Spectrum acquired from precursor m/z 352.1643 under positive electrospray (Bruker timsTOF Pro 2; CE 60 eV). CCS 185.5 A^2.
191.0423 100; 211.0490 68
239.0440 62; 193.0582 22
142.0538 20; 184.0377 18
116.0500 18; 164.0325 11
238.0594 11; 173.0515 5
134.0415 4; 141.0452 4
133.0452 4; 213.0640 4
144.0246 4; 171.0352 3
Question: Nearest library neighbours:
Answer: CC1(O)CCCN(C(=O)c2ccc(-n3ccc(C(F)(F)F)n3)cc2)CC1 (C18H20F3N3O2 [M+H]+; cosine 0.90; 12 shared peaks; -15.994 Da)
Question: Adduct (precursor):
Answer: [M+H]+
Question: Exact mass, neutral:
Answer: 351.1558
Question: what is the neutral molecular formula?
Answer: C18H20F3N3O
Question: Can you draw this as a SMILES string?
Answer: CC(C)N(C(=O)c1ccc(-n2ccc(C(F)(F)F)n2)cc1)C1CCC1
